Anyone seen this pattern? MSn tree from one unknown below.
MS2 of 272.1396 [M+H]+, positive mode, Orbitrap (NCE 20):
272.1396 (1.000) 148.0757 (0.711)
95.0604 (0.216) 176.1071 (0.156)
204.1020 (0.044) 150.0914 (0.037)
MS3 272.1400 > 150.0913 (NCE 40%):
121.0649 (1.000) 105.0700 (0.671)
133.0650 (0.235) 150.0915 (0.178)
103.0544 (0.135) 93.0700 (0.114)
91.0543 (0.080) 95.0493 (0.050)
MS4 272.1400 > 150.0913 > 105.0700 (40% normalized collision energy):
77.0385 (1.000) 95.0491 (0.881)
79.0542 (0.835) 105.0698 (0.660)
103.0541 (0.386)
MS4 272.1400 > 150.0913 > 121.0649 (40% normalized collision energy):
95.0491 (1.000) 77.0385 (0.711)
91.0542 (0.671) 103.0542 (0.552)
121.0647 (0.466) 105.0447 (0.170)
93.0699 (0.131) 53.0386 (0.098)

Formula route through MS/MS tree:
C15H18N3O2+ -(C6H6N2O)-> C9H12NO+ -(CH3NO)-> C8H9+
C15H18N3O2+ -(C6H6N2O)-> C9H12NO+ -(CH3N)-> C8H9O+
Formula	C15H17N3O2
Smiles	CC(C(=O)N1CCc2ccc(O)cc2C1)n1cccn1
